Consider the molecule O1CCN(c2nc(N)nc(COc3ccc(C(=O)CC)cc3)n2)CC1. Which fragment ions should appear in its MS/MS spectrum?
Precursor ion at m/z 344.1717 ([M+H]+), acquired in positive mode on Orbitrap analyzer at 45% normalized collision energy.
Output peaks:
intense (> 30 %): m/z 195.1115 [C8H13N5O+]
moderate (5–30 %): m/z 150.0774 [C6H8N5+], 151.0851 [C6H9N5+], 164.0930 [C7H10N5+], 165.1009 [C7H11N5+], 288.1459 [C14H18N5O2+], 344.1718 [C17H22N5O3+]
faint (≤ 5 %): m/z 125.0695 [C4H7N5+], 138.0773 [C5H8N5+], 138.0899 [C6H10N4+], 152.0929 [C6H10N5+], 194.1036 [C8H12N5O+]
